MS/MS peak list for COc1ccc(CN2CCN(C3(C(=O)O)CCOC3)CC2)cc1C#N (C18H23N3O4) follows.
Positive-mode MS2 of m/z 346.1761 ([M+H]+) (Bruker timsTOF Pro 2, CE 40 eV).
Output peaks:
strong (>30%): 146.0608 [C9H8NO+]
medium (5-30%): 91.0546 [C7H7+] 119.0498 [C8H7O+]
weak (<5%): 84.0687 [C4H8N2+]
